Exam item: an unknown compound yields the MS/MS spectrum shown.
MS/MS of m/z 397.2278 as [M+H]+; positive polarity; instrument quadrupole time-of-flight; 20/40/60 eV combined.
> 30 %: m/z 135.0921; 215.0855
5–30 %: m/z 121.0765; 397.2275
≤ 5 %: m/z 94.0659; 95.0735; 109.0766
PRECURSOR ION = C19H33N4O3S+
FRAGMENTS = 135.0921 C8H11N2+, 121.0765 C7H9N2+
FORMULA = C19H32N4O3S
GROUPS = lactam; tertiary amine; piperidine; pyrazole
SMILES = S(C)(=O)(=O)CCn1nc(C)c(CN2CCCC(N3CCCCC3=O)C2)c1C
